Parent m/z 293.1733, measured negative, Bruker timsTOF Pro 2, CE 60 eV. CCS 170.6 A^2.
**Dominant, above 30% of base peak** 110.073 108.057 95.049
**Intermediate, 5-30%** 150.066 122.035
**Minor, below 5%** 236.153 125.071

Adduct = [M-H]-
Formula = C13H22N6O2
Smiles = CNC(=O)NC1CCN(CC(=O)Nc2cc(C)nn2C)C1
